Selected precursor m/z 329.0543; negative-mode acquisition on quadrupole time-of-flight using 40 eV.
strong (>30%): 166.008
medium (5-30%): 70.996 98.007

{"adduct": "[M-H]-", "neutral_mass": "330.0609", "precursor_ion": "C15H13N4OS2-", "fragments": "98.007 C4H4NS-", "formula": "C15H14N4OS2", "rdbe": "11", "groups": "amide; benzene ring; thiazole", "smiles": "Cc1ccc(Cc2nnc(NC(=O)c3scnc3C)s2)cc1"}
